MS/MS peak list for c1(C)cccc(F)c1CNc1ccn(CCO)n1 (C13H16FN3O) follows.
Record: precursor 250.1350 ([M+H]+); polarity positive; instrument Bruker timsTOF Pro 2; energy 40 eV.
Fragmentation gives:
# Big peaks, >30%
123.0610
# Mid-size peaks, 5-30%
103.0545	96.0561	77.0389	140.0821
# Small peaks, <5%
122.0717	97.0451
CCS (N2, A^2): 152.9
